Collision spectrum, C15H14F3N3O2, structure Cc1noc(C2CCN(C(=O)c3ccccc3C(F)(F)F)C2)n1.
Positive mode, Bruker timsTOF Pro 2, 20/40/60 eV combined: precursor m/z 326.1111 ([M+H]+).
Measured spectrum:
          m/z    norm. int.    Annotation
=========================================
      326.112            26 C15H15F3N3O2+
      306.106            30 C15H14F2N3O2+
      173.022           100      C8H4F3O+
      145.027            65       C7H4F3+
       95.030             3
